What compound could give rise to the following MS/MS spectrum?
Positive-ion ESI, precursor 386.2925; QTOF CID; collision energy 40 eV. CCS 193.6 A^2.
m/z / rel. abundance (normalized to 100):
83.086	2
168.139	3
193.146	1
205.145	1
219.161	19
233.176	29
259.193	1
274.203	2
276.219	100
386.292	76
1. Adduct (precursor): [M+H]+
2. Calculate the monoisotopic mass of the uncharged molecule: 385.2842
3. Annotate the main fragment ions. 276.219 C15H26N5+, 233.176 C13H21N4+, 219.161 C12H19N4+, 168.139 C10H18NO+
4. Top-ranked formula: C22H35N5O
5. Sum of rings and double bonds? 8
6. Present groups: amide; aniline nitrogen; piperidine; pyrimidine
7. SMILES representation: CC1CCCN(c2cc(N3CCCN(C(=O)CC4CCCC4)CC3)ncn2)C1
